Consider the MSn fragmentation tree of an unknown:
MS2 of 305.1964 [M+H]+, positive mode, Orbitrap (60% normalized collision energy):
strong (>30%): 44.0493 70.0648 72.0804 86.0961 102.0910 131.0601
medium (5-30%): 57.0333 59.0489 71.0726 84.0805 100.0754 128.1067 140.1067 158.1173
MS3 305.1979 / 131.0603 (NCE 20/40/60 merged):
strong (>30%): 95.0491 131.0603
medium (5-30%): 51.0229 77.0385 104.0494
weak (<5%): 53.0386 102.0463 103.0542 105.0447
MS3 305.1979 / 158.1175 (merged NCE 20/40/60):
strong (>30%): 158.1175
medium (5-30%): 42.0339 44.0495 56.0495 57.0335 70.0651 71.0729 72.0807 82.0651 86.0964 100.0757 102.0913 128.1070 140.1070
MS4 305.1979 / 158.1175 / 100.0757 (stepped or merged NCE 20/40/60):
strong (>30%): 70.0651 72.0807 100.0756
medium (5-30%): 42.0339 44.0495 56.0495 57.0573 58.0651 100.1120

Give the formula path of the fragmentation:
C16H25N4O2+, minus C8H18N2O2 gives C8H7N2+
C16H25N4O2+, minus C8H9N3 gives C8H16NO2+, minus C3H6O gives C5H10NO+
1. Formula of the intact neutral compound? C16H24N4O2
2. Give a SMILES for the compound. C1(C)COCC(CO)(CNCc2cccc3[nH]ncc23)N1C
